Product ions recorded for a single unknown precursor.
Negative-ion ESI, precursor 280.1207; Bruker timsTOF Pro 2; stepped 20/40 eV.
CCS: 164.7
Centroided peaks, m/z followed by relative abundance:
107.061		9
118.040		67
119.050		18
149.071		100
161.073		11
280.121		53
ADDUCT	[M-H]-
FORMULA	C15H15N5O
SMILES	N#Cc1cccnc1NCCC(=O)NCc1ccccn1
